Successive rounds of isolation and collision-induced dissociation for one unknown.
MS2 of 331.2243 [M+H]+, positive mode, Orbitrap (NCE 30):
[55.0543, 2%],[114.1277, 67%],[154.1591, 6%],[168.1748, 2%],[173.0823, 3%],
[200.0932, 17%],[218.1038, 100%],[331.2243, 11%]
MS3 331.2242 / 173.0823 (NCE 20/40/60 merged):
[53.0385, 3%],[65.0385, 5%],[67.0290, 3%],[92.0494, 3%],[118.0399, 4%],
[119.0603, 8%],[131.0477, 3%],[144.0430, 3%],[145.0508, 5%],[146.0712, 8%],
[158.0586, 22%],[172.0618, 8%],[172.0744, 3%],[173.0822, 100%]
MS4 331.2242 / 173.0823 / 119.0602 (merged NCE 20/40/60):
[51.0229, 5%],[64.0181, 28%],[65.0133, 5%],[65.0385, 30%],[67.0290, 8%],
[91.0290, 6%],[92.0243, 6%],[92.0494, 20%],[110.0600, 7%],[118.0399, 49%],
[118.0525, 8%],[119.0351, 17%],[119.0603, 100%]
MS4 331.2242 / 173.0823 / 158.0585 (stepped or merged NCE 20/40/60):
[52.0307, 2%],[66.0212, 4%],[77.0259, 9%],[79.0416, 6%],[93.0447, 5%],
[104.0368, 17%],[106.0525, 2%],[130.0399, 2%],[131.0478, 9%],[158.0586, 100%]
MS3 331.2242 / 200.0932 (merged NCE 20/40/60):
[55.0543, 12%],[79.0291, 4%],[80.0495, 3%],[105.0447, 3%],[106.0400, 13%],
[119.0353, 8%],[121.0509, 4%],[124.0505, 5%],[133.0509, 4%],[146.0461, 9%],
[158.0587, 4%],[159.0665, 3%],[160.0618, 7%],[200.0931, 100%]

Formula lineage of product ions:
C17H27N6O+, minus C7H17NO gives C10H10N5+
1. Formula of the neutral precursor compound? C17H26N6O
2. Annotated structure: O=C(NCC(C)(C)N1CC(C)CC(C)C1)c1ncnc2nc[nH]c12
